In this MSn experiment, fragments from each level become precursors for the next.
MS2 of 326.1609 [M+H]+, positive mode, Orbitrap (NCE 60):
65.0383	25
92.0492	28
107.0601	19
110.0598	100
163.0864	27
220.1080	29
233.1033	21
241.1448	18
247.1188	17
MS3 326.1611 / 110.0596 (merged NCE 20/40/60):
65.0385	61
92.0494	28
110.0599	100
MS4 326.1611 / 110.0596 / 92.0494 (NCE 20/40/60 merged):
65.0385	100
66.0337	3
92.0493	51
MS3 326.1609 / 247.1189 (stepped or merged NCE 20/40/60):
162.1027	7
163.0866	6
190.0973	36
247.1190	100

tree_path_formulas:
C17H20N5O2+, minus C5H5N gives C12H15N4O2+
FORMULA	C17H19N5O2
SMILES	CCc1cnc2c(c1NCc1ccccn1)c(=O)n(C)c(=O)n2C
